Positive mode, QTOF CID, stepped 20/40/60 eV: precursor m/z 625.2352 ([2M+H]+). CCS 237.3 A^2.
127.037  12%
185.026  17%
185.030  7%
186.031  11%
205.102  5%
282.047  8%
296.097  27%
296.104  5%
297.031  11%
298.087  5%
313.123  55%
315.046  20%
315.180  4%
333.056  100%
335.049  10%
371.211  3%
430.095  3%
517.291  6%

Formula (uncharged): C14H20N2O4S. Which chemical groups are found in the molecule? amide, sulfonamide, benzene ring. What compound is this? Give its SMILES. c1cc(OCC)ccc1S(=O)(=O)NC1CCCC1C(N)=O. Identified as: 2-(4-ethoxybenzenesulfonamido)cyclopentane-1-carboxamide.
